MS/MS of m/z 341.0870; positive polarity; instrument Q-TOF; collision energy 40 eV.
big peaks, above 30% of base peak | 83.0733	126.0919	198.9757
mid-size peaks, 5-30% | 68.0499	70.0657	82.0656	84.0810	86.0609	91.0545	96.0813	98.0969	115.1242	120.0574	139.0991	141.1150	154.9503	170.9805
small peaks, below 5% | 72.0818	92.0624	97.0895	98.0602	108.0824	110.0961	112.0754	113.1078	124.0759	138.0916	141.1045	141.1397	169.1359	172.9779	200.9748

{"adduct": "[M+H]+", "formula": "C15H21BrN2O2", "smiles": "CNCC1CCN(C(=O)C(C)Oc2ccc(Br)cc2)C1"}
